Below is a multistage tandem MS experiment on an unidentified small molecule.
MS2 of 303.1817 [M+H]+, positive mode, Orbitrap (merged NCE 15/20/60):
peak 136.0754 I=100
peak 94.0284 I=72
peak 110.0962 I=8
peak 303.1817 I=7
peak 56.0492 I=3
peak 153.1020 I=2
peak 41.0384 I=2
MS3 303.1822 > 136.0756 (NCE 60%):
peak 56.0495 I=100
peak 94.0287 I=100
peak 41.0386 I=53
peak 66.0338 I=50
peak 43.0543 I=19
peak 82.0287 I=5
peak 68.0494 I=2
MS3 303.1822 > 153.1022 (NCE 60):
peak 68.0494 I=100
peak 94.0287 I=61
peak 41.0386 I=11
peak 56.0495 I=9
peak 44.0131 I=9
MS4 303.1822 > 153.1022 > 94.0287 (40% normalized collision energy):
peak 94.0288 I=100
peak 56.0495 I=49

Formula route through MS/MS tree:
C16H23N4O2+ -(C8H13N3O)-> C8H10NO+
C16H23N4O2+ -(C8H10N2O)-> C8H13N2O+ -(C3H9N)-> C5H4NO+
Empirical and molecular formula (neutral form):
C16H22N4O2
SMILES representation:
Cc1nc(C2(NC(=O)c3cccn3C(C)C)CCCC2)no1
